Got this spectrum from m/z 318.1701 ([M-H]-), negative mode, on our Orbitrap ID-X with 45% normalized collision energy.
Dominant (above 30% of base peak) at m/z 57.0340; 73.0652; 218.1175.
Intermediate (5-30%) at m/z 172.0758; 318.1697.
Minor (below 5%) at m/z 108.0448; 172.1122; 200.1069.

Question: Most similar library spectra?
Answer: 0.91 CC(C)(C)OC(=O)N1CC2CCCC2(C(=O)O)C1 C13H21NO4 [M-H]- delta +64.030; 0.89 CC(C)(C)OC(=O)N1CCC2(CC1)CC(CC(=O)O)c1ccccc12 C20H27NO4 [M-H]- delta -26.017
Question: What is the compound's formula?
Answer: C18H25NO4
Question: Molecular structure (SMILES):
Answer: c1cccc(CC2(C(=O)O)CCN(C(=O)OC(C)(C)C)CC2)c1
